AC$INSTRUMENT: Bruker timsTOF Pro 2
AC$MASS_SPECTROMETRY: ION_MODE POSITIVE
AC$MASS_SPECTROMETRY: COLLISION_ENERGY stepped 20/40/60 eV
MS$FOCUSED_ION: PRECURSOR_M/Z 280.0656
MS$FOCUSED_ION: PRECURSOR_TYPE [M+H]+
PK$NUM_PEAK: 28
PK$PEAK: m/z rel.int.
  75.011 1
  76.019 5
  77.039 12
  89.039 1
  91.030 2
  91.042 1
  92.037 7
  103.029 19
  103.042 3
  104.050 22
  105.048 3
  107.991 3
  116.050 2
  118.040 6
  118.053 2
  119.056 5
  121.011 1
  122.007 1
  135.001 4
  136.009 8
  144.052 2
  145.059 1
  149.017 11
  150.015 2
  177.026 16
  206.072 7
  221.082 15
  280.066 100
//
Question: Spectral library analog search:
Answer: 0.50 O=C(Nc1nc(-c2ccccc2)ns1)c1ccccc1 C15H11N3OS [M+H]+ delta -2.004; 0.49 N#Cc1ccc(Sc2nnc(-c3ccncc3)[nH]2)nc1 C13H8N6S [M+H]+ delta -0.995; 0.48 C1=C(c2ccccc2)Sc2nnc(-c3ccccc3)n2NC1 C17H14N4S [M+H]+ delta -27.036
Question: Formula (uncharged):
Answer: C14H9N5S
Question: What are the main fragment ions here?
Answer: 136.009 C6H4N2S+, 103.029 C6H3N2+, 77.039 C6H5+
Question: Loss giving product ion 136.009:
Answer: C8H6N3
Question: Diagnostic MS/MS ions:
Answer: 77.039 = phenyl
Question: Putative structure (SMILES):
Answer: N#Cc1ccc(Sc2nnc(-c3ccccc3)[nH]2)nc1
